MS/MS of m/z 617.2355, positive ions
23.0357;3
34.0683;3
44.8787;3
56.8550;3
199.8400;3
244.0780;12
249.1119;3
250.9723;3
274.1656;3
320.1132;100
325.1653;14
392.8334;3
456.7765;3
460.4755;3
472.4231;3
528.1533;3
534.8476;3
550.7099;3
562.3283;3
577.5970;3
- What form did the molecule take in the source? [2M+Na]+
- Which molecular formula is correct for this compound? C15H15N5O2
- IHD? 11
- Moieties: amide, methoxy, pyridine, pyrazole, pyrimidine
- SMILES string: COc1ccnc(CNC(=O)c2cnn3ccc(C)nc23)c1
- Instrument: Bruker timsTOF Pro 2
- Collision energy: 60 eV
- Collision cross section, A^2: 253.3
